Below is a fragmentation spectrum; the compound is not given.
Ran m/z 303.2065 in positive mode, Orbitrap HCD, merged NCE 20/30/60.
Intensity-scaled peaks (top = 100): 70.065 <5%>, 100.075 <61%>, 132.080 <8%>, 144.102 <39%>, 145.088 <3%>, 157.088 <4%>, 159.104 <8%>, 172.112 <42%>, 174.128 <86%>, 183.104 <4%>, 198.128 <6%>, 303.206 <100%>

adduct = [M+H]+
formula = C18H26N2O2
rdbe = 7
smiles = Cc1ccc2c(c1)c(C)c(C)n2CC(O)CN1CCOCC1
